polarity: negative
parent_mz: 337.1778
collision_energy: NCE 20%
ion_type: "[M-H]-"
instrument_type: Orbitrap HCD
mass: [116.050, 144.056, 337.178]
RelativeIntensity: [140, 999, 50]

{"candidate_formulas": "C18H30N2S2 (+0.1 ppm), C18H22N6O (-1.3 ppm), C17H32ClFOS (+1.3 ppm); 18 CHNOPSFCl formulas within 5 ppm", "formula": "C18H22N6O", "groups": "amide; benzene ring; pyrazole", "smiles": "CC(C)c1cc(C(=O)NCCn2cc(-c3ccccc3)nn2)n(C)n1"}
